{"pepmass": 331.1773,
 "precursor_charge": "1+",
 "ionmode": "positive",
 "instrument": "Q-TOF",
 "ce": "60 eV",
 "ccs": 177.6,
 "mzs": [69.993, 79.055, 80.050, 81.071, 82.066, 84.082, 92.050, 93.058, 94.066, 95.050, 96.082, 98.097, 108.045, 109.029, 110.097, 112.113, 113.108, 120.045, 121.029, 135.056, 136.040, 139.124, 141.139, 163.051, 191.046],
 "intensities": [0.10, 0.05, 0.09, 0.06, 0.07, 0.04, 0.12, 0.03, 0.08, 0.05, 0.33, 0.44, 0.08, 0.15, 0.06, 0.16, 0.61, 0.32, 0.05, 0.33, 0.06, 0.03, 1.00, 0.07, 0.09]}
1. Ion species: [M+H]+
2. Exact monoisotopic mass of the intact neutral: 330.1692
3. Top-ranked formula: C17H22N4O3
4. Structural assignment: Cc1occc1-c1cc(NC(=O)N2CCC3CCC(C2)N3C)no1
